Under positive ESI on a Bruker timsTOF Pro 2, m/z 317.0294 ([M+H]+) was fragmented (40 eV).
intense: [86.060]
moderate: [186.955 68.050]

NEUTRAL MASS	316.0223
FORMULA	C12H14BrFN2O2
FRAGMENTS	186.955 C7H5BrF+; 86.060 C4H8NO+; 68.050 C4H6N+
SMILES	O=C(NCc1cc(F)ccc1Br)C1CC(O)CN1
